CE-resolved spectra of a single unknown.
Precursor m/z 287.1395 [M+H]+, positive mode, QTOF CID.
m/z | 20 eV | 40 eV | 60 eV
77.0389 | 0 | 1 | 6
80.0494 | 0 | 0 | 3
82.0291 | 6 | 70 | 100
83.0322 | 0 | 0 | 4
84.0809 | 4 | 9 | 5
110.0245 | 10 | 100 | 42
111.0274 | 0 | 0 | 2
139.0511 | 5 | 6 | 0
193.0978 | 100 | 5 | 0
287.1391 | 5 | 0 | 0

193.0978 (C10H13N2O2+) rules the low-energy spectrum, and 82.0291 (C4H4NO+) rules the high-energy one.
Q: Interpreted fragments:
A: 193.0978 C10H13N2O2+; 110.0245 C5H4NO2+; 82.0291 C4H4NO+
Q: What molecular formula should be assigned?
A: C16H18N2O3
Q: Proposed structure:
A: Cc1cc(C(=O)N2CCC(Oc3ccccc3)CC2)on1
